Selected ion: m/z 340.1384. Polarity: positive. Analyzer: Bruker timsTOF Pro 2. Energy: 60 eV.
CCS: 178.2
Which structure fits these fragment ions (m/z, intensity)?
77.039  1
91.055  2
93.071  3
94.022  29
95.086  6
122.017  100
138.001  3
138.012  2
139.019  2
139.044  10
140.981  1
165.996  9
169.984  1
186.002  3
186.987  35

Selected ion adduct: [M+H]+. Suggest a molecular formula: C17H22FNO3S. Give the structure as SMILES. CC(C)S(=O)(=O)c1ccc(F)c(C(=O)NCC2CC=CCC2)c1.
